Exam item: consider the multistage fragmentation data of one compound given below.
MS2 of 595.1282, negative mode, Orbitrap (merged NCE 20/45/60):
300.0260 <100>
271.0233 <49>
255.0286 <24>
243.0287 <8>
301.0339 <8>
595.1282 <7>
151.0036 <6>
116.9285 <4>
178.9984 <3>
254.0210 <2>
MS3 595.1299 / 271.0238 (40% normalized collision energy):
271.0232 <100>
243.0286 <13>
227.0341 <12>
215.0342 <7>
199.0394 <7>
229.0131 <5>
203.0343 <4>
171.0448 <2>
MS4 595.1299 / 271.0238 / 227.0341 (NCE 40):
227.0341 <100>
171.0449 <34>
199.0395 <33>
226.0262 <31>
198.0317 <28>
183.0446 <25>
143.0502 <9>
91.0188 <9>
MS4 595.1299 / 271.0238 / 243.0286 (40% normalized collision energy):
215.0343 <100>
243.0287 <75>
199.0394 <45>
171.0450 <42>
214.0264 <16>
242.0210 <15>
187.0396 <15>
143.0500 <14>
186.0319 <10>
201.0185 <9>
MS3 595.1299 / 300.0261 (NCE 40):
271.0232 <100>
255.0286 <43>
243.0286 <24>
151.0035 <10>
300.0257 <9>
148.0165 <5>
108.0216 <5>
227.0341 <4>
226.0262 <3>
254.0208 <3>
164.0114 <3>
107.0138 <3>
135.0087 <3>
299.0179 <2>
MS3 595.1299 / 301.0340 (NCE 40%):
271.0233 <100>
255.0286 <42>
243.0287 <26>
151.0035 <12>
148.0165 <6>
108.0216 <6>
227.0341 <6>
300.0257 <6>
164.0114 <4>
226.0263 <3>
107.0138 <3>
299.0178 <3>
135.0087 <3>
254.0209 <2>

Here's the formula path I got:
C26H27O16-, minus C12H20O10 gives C14H7O6-, minus CO2 gives C13H7O4-
C26H27O16-, minus C12H20O10 gives C14H7O6-, minus CO gives C13H7O5-
C26H27O16-, minus C11H19O9 gives C15H8O7-
C26H27O16-, minus C11H18O9 gives C15H9O7-
- By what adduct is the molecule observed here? [M-H]-
- what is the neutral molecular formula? C26H28O16
- Which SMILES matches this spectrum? O=c1c(OC2OC(CO)C(O)C(O)C2OC2OCC(O)(CO)C2O)c(-c2ccc(O)c(O)c2)oc2cc(O)cc(O)c12
- Common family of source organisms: Asteraceae
